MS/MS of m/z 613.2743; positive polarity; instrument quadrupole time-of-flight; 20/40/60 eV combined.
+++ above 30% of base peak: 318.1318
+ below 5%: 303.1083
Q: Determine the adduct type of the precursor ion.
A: [2M+Na]+
Q: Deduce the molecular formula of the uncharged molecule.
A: C15H21NO5
Q: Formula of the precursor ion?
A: C30H42N2NaO10+
Q: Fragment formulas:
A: 318.1318 C15H21NNaO5+
